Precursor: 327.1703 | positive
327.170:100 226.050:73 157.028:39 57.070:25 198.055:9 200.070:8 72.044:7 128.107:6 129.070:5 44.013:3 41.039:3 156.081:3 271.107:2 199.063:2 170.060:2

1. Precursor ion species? [M+H]+
2. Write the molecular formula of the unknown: C19H22N2O3
3. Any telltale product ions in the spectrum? 57.070 = butyl cation
4. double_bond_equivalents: 10
5. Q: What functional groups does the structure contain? amide, benzene ring
6. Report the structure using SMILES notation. CCCCN(CC)C(=O)c1cc2c(=O)oc3ccccc3c2n1C
7. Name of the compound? N-BUTYL-N-ETHYL-1-METHYL-4-OXO-1H,4H-CHROMENO[4,3-B]PYRROLE-2-CARBOXAMIDE
8. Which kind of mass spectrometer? Orbitrap ID-X
9. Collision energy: NCE 20/45/60 merged
